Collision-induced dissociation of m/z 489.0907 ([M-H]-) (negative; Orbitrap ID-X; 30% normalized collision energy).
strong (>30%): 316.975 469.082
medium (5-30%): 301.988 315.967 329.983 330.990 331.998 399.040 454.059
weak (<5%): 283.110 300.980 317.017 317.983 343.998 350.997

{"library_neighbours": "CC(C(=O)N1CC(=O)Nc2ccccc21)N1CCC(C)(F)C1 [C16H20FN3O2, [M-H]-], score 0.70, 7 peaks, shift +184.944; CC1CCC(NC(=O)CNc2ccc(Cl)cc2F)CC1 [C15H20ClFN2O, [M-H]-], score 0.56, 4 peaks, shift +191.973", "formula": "C23H21Cl2FN4O3", "neutral_losses": "FH (hydrogen fluoride) to 469.082", "groups": "amide; methoxy; aniline nitrogen; benzene ring; piperidine; pyrimidine; aryl fluoride", "smiles": "C=CC(=O)N1CCC(Oc2cc3c(Nc4ccc(Cl)c(Cl)c4F)ncnc3cc2OC)CC1", "name": "Poziotinib"}
